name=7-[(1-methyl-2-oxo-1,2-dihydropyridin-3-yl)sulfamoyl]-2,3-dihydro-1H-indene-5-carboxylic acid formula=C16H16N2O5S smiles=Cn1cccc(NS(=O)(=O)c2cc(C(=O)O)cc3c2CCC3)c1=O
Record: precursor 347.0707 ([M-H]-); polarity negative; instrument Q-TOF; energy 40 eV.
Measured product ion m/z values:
108.033 : 19 (C5H4N2O-), 116.063 : 6 (C9H8-), 123.056 : 100 (C6H7N2O-), 155.087 : 3, 160.053 : 14 (C10H8O2-), 179.017 : 14 (C9H7O2S-), 180.025 : 23 (C9H8O2S-), 237.100 : 2, 239.119 : 10
Collision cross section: 171.2
